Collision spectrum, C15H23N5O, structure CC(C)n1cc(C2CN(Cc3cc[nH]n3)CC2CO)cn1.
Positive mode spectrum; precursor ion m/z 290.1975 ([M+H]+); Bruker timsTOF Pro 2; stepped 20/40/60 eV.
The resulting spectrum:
strong (>30%): 139.085
medium (5-30%): 254.142 157.097 147.104
CCS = 246.7
